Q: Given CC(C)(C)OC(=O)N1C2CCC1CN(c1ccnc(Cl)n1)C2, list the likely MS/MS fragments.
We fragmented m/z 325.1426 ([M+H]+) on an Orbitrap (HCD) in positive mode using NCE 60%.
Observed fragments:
# big peaks
225.090 [C10H14ClN4+]
# mid-size peaks
144.032 [C5H7ClN3+] / 189.113 [C10H13N4+]
# small peaks
96.081 [C6H10N+] / 130.016 [C4H5ClN3+] / 157.040 / 269.080 [C11H14ClN4O2+]
